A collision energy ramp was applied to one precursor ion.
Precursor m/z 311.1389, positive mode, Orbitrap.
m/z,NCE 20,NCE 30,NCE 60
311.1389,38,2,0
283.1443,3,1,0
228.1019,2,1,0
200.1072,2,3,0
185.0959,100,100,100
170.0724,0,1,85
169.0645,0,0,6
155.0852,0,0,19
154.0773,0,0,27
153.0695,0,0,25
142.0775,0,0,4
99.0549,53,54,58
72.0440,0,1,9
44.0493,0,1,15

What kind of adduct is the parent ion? [M+H]+
Main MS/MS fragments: 185.0959 C13H13O+, 170.0724 C12H10O+, 155.0852 C12H11+, 154.0773 C12H10+, 153.0695 C12H9+, 99.0549 C4H7N2O+, 44.0493 C2H6N+
Elemental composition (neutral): C18H18N2O3
Structure, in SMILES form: COc1ccc2cc(C(C)C(=O)Nc3cc(C)on3)ccc2c1
